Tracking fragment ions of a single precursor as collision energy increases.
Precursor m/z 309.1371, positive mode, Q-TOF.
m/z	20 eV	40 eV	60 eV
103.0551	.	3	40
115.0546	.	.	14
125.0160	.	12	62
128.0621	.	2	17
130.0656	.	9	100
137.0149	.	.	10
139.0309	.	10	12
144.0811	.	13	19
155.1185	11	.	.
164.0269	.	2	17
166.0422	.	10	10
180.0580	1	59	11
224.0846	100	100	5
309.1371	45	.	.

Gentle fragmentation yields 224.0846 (C12H15ClNO+) as the main ion, while stronger fragmentation makes 130.0656 (C9H8N+) the main ion.
Determine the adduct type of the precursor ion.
[M+H]+
Which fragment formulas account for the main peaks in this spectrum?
224.0846 C12H15ClNO+, 180.0580 C10H11ClN+, 164.0269 C9H7ClN+, 155.1185 C8H15N2O+, 144.0811 C10H10N+, 139.0309 C8H8Cl+, 137.0149 C8H6Cl+, 130.0656 C9H8N+
What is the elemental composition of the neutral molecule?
C16H21ClN2O2
Suggested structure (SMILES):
CC(C(=O)NC1CC1)N1CCOC(c2ccccc2Cl)C1
